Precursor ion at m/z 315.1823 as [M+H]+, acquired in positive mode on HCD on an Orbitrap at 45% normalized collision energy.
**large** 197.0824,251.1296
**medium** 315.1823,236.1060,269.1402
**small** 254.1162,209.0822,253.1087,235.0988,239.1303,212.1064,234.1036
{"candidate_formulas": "C12H25F3N4S (-0.6 ppm), C17H22N4O2 (+2.4 ppm), C17H30OS2 (+3.9 ppm); 14 CHNOPSFCl formulas within 5 ppm", "formula": "C17H22N4O2", "precursor_ion": "C17H23N4O2+", "neutral_losses": "C2H6O (ethanol) to 269.1402", "smiles": "CCOCc1nc2c(N)nc3ccccc3c2n1CC(C)(C)O", "name": "1-[2-(ethoxymethyl)-4-imino-5H-imidazo[4,5-c]quinolin-1-yl]-2-methylpropan-2-ol"}
